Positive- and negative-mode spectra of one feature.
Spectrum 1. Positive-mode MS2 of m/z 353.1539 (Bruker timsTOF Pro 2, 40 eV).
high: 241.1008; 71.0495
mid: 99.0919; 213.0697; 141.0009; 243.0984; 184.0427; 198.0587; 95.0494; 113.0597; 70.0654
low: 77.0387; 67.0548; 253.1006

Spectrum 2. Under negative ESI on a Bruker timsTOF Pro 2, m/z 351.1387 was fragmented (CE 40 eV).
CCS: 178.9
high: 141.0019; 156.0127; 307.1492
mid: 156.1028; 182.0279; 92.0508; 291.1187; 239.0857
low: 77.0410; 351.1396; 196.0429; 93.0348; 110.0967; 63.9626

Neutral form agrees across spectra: 352.1466 from 353.1539 as [M+H]+, 352.1460 from 351.1387 as [M-H]-.
{"formula": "C17H24N2O4S", "fragments": "from the [M-H]- precursor, 307.1492 C16H23N2O2S-, 182.0279 C8H8NO2S-, 156.1028 C8H14NO2-, 156.0127 C6H6NO2S-, 141.0019 C6H5O2S-", "smiles": "O=C(O)CC1(CN2CCCN(S(=O)(=O)c3ccccc3)CC2)CC1"}
